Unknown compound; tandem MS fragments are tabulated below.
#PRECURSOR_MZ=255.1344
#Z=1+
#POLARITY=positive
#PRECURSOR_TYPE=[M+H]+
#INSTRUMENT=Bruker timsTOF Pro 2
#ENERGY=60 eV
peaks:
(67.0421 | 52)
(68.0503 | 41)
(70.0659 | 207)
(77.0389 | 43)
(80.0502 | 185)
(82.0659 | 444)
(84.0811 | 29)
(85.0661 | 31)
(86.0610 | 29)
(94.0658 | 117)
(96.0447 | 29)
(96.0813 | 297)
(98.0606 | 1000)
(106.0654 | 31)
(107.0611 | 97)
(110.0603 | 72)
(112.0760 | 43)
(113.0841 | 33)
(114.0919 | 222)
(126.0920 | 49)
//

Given [M+H]+, one obtains M = 255.1344 - 1.0073 = 254.1271 Da.
There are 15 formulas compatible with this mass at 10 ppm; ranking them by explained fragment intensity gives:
C12H18N2O4 +1.8 ppm, 100%
C10H15FN6O -7.9 ppm, 100%
C10H20F2N2OS +2.7 ppm, 81%
C13H14N6 -3.4 ppm, 51%
Fragment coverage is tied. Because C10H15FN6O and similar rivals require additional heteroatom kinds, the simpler C12H18N2O4 is chosen (+1.8 ppm; RDBE 5).
Peak-by-peak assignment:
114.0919 C6H12NO+, loss of C6H7NO3
98.0606 C5H8NO+, loss of C7H11NO3
96.0813 C6H10N+, loss of C6H9NO4
94.0658 C6H8N+, loss of C6H11NO4
82.0659 C5H8N+, loss of C7H11NO4
80.0502 C5H6N+, loss of C7H13NO4
70.0659 C4H8N+, loss of C8H11NO4; pyrrolinium (proline/pyrrolidine immonium)
Fragmentation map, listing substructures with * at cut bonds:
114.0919 *N1CCCC1(*)COC
98.0606 *Cc1cc(C)on1
Record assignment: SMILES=COCC1(C(=O)O)CCCN1Cc1cc(C)on1; formula=C12H18N2O4
